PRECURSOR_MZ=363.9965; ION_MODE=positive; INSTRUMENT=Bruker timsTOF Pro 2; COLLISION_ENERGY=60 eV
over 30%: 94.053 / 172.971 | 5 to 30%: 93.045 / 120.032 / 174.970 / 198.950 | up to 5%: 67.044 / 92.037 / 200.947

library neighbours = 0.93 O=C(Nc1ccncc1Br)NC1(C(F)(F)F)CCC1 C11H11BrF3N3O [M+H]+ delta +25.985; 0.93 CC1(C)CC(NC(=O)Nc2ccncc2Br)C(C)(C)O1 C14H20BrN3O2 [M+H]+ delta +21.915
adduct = [M+H]+
formula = C11H14BrN3O4S
fragments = 172.971 C5H6BrN2+, 94.053 C5H6N2+, 93.045 C5H5N2+
smiles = COC1CS(=O)(=O)CC1NC(=O)Nc1ccncc1Br
